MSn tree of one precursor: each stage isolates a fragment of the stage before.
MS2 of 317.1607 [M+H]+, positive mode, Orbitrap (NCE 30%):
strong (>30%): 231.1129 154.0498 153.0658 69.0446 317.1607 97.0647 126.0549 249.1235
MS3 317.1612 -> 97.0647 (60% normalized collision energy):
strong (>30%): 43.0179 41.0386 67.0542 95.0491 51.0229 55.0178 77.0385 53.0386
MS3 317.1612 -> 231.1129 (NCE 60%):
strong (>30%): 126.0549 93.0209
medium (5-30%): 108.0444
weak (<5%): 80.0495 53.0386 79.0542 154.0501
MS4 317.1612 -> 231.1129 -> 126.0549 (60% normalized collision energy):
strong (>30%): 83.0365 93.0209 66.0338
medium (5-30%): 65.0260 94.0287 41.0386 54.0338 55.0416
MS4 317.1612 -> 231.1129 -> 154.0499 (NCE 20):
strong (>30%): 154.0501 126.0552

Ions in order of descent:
C16H21N4O3+ -(C10H12N4O2)-> C6H9O+
C16H21N4O3+ -(C3H6N2O)-> C13H15N2O2+ -(C7H7N)-> C6H8NO2+
Formula	C16H20N4O3
Smiles	COc1cccc(C(=O)NC2CC(Cn3ccnc3)CC2O)n1
Name	rac-N-[(1R,2R)-2-hydroxy-4-[(1H-imidazol-1-yl)methyl]cyclopentyl]-6-methoxypyridine-2-carboxamide
